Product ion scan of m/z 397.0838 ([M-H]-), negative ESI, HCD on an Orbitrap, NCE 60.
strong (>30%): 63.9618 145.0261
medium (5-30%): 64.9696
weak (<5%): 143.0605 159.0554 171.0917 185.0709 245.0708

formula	C18H17F3N2O3S
precursor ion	C18H16F3N2O3S-
fragments	64.9696 HO2S-, 63.9618 O2S-
rdbe	10
smiles	O=C(Nc1ccc(N2CCCCS2(=O)=O)cc1)c1ccccc1C(F)(F)F
